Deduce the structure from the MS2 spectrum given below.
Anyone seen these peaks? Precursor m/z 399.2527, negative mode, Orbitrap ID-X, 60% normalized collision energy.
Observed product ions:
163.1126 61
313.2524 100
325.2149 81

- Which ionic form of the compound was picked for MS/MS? [M-H]-
- neutral_monoisotopic_mass: 400.2614
- Which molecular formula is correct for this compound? C25H36O4
- How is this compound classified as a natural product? Terpenoids; Triterpenoids
- What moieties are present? carboxylic acid, ketone, steroid-type tetracycle
- Best-matching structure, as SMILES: CC(C(=O)O)C1CCC2(C)C3C(=O)C=C4C(CCC(=O)C4(C)C)C3(C)CCC12C
